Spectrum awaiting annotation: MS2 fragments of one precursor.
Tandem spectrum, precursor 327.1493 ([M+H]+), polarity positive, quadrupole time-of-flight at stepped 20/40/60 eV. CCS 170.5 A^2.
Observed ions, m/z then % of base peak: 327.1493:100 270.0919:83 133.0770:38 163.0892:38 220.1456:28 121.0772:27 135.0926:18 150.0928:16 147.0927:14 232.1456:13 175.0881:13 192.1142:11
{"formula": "C14H22N4O3S", "smiles": "Cn1ccnc1C1C(CNS(C)(=O)=O)CCC(=O)N1C1CC1"}
